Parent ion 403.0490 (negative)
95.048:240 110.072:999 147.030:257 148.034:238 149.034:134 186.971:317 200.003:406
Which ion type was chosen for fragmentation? [M+Cl]-
Formulas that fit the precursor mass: C22H18ClFS (-1.6 ppm), C10H21FO11S (+2.0 ppm), C16H18Cl2N4O2 (-2.9 ppm), C25H11F3 (-4.6 ppm); 84 CHNOPSFCl formulas within 5 ppm
Best-fit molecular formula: C16H18Cl2N4O2
Translate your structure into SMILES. Cc1cc(NC(=O)N2CCOC(c3ccc(Cl)c(Cl)c3)C2)n(C)n1
Instrument: Orbitrap ID-X
CE: 60% (normalized)
